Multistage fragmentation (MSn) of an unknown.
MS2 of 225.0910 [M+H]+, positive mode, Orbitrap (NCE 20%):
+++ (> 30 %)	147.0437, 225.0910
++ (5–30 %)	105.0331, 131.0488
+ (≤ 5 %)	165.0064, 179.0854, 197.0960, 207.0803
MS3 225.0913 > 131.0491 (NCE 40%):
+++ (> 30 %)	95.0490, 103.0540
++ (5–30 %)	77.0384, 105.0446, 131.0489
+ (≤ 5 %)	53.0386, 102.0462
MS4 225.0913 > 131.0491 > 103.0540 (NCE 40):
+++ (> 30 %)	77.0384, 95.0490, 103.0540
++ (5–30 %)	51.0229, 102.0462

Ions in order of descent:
C15H13O2+ -(C6H6O)-> C9H7O+ -(CO)-> C8H7+
{"formula": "C15H12O2", "smiles": "O=C(C=Cc1ccc(O)cc1)c1ccccc1", "name": "4-Hydroxychalcone"}
